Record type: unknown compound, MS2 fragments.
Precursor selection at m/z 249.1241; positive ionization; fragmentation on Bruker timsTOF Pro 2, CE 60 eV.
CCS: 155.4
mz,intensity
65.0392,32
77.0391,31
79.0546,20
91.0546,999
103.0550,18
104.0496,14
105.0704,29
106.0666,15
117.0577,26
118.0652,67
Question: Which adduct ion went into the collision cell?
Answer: [M+H]+
Question: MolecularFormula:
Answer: C13H16N2O3
Question: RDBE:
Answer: 7
Question: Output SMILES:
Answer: c1ccc(C2C(=O)NCCN2CCC(=O)O)cc1
